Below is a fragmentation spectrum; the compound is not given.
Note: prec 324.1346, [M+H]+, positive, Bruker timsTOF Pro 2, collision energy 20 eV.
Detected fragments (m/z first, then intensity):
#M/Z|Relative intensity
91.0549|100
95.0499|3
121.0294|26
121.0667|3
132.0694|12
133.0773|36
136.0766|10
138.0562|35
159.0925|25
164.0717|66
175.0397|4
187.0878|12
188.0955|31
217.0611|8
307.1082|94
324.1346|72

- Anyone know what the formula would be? C18H17N3O3
- Which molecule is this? 4-[1-(3-benzyl-1,2,4-oxadiazol-5-yl)ethoxy]benzamide
- Tentative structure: CC(Oc1ccc(C(N)=O)cc1)c1nc(Cc2ccccc2)no1
